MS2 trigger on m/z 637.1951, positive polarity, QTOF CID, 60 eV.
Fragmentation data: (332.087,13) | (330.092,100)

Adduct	[2M+Na]+
Formula	C11H21N3O3S2
Fragments	330.092 C11H21N3NaO3S2+
Rdbe	3
